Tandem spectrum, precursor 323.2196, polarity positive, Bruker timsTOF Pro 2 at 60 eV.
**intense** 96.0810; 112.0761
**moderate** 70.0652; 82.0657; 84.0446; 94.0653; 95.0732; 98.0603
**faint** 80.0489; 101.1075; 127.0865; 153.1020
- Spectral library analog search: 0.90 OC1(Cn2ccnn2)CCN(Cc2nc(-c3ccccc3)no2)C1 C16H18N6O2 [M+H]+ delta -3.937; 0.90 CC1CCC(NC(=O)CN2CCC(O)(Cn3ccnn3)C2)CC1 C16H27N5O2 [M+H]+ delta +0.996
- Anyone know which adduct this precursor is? [M+H]+
- neutral_monoisotopic_mass: 322.2117
- Empirical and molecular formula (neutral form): C15H26N6O2
- Report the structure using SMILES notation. CN1CCN(C(=O)CCN2CCC(O)(Cn3ccnn3)C2)CC1
